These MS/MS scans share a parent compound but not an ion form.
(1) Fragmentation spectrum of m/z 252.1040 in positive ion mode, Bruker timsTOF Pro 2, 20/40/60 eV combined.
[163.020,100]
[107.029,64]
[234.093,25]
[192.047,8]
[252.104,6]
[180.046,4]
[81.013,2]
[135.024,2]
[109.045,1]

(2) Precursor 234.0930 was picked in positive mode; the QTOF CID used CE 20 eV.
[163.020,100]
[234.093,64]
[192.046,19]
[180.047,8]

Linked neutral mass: 251.0967 from 252.1040 as [M+H]+; 251.0963 from 234.0930 as [M+H-H2O]+
1. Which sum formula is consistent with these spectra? C13H14FNO3
2. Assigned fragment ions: from the [M+H-H2O]+ precursor, 192.046 C10H7FNO2+, 180.047 C9H7FNO2+, 163.020 C9H4FO2+
3. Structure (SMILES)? CC(CO)CNC(=O)c1cc2cccc(F)c2o1
4. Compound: 7-fluoro-N-(3-hydroxy-2-methylpropyl)-1-benzofuran-2-carboxamide
